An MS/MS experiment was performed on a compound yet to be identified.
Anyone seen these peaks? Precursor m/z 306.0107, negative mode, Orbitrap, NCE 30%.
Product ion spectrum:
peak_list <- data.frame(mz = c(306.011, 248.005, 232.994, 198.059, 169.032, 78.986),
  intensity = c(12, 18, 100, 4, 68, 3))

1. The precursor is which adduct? [M-H]-
2. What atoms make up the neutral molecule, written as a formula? C10H13NO6S2
3. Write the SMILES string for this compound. c1cc(C)c(S(=O)(=O)NCC(=O)O)cc1S(C)(=O)=O
